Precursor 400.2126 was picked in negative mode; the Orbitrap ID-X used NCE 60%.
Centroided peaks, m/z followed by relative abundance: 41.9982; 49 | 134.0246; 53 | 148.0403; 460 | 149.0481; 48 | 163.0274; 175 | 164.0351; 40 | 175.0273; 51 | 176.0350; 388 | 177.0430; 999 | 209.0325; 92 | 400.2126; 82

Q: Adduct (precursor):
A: [M-H]-
Q: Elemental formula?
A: C23H31NO5
Q: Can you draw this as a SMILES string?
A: CC1CCC2C(C)(C)C(O)C(O)CC2(C)C12Cc1c(O)cc3c(c1O2)CNC3=O
Q: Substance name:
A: Chartarlactam J
Q: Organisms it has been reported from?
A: Stachybotrys chartarum
